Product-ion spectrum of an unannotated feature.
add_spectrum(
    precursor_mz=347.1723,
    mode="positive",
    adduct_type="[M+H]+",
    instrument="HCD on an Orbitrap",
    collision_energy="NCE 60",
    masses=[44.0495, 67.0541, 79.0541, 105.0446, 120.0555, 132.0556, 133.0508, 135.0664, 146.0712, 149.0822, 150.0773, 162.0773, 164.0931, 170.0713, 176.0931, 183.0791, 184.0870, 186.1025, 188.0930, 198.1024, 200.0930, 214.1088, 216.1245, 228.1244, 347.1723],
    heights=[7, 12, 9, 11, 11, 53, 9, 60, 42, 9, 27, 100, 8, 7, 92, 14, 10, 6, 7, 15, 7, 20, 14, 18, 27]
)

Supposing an [M+H]+ ion, M works out to 347.1723 - 1.0073 = 346.1650 Da.
Formula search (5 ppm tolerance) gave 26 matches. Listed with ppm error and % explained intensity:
C10H22N10O2S +0.7 ppm, 79%
C18H18N8 -1.2 ppm, 100%
C15H19FN8O -4.5 ppm, 100%
Tie-break: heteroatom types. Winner C18H18N8 (-1.2 ppm, RDBE 14); runner-up C15H19FN8O needs more element kinds.
Formulas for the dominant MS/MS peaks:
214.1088 C11H12N5+, loss of C7H7N3
176.0931 C8H10N5+, loss of C10H9N3
162.0773 C7H8N5+, loss of C11H11N3
150.0773 C6H8N5+, loss of C12H11N3
146.0712 C8H8N3+, loss of C10H11N5
135.0664 C6H7N4+, loss of C12H12N4
132.0556 C7H6N3+, loss of C11H13N5
Candidate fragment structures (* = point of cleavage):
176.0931 *CN(C*)c1ncnc2c1ncn2C
150.0773 *N(*)c1ncnc2c1ncn2C
146.0712 *CN(C*)c1ncccc1C#N
135.0664 *c1ncnc2c1ncn2C
The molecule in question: 2-[5-(9-methyl-9H-purin-6-yl)-octahydropyrrolo[3,4-c]pyrrol-2-yl]pyridine-3-carbonitrile (C18H18N8), SMILES Cn1cnc2c(N3CC4CN(c5ncccc5C#N)CC4C3)ncnc21.
